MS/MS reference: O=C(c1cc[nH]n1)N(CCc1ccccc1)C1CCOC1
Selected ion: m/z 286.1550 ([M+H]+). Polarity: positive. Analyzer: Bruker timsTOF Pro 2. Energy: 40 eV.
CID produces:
77.0389;10  79.0543;13  95.0244;34  103.0546;12  105.0704;100
CCS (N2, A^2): 161.9
